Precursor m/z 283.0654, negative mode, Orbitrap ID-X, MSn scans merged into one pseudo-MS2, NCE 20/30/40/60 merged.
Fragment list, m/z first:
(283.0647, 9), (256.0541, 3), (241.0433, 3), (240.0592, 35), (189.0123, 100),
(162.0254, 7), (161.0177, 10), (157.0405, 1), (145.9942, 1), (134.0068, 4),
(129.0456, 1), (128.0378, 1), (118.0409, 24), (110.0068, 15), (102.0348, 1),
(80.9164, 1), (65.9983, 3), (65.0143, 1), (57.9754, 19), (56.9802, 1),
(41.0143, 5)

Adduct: [M-H]-
Formula: C14H12N4OS
Fragments: 240.0592 C13H10N3S-, 189.0123 C9H5N2OS-, 110.0068 C5H4NS-
Class: Diazanaphthalenes / Benzodiazines
Smiles: Cc1ccc2[nH]c(N)nc(=O)c2c1Sc1ccncc1
Name: Nolatrexed
